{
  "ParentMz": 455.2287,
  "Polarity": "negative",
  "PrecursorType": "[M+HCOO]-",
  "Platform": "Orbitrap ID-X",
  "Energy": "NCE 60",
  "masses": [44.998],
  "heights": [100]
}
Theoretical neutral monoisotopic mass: 410.2305. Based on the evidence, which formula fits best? C22H34O7. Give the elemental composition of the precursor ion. C23H35O9-. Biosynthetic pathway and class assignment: Terpenoids; Diterpenoids. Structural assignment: C12C3OC3C(C)(C)C1(O)C(OC(C)=O)CC13CC(C)(O)C(CCC1C2(C)O)C3O. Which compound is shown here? Rhodojaponin II.
